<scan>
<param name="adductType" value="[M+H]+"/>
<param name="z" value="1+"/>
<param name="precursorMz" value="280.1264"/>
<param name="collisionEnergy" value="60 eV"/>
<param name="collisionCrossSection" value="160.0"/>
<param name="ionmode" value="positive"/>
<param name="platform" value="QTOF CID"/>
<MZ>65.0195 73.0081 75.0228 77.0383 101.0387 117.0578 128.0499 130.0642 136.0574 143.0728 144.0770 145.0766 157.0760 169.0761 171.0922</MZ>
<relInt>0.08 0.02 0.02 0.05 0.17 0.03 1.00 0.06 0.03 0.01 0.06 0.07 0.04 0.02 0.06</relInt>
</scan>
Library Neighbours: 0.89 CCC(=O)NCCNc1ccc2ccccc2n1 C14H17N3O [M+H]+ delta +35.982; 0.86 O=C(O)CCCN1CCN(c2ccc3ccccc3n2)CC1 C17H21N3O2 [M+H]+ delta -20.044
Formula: C14H15F2N3O
Smiles: CC(F)(F)C(=O)NCCNc1ccc2ccccc2n1
